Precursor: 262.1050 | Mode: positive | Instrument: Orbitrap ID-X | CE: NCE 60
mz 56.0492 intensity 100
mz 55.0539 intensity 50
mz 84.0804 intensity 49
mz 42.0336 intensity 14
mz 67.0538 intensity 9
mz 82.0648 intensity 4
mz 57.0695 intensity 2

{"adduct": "[M+H]+", "formula": "C12H14F3NO2", "smiles": "O(c1ccc(OC2CCNCC2)cc1)C(F)(F)F"}
